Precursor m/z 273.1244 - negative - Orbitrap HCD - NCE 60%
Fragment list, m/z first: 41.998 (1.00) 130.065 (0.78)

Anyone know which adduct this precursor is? [M-H]-
Predicted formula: C15H18N2O3
Peak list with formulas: 41.998 CNO-
How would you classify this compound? Organic acids and derivatives > Carboxylic acids and derivatives
What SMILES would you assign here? c1(C(=O)NC(C(=O)O)C(C)C)ccc2ccn(C)c2c1
